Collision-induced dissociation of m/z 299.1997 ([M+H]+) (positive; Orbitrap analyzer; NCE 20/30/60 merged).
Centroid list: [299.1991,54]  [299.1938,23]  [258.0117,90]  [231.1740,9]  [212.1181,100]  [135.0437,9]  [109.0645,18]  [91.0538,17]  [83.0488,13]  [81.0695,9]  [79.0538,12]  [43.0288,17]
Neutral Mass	298.1933
Formula	C20H26O2
Class	Estrane steroids
Smiles	C#CC1(O)CCC2C3CCC4=CC(=O)CCC4C3CCC21C
Name	norethindrone
